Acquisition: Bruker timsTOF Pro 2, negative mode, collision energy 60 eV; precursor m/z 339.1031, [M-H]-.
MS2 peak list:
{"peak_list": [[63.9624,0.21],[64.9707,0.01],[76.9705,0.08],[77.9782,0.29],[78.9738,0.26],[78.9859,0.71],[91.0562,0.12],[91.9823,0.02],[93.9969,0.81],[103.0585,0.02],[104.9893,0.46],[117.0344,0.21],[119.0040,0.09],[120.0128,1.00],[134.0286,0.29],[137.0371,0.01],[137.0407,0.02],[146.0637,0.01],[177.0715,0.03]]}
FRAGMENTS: 134.0286 C4H8NO2S-; 120.0128 C3H6NO2S-; 117.0344 C8H5O-; 104.9893 C2H3NO2S-; 93.9969 CH4NO2S-; 78.9859 CH3O2S-; 78.9738 HNO2S-; 77.9782 CH2O2S-
FORMULA: C15H20N2O5S
RDBE: 7
SMILES: CC1CN(C(=O)Cc2ccc(C(=O)O)cc2)CCN1S(C)(=O)=O
